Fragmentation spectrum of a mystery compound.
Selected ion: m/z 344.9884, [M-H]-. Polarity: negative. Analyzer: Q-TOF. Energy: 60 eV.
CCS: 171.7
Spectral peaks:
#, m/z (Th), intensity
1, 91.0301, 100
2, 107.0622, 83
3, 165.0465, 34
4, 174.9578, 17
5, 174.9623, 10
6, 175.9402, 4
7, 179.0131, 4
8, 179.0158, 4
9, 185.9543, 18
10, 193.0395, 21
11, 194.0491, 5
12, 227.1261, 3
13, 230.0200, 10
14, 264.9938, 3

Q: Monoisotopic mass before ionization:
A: 345.9946
Q: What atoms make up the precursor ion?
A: C13H11Cl2N2O3S-
Q: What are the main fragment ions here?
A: 174.9623 C6H4ClO2S-; 107.0622 C6H7N2-; 91.0301 C5H3N2-
Q: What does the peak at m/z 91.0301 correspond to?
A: C5H3N2-
Q: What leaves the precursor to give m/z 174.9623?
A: C7H7ClN2O
Q: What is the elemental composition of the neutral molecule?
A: C13H12Cl2N2O3S
Q: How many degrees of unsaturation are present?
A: 8
Q: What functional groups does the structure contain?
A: methoxy, aniline nitrogen, sulfonamide, benzene ring, pyridine, aryl chloride
Q: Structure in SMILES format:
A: COc1c(S(=O)(=O)Nc2cccc(C)n2)ccc(Cl)c1Cl
Q: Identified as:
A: 3,4-dichloro-2-methoxy-N-(6-methylpyridin-2-yl)benzene-1-sulfonamide
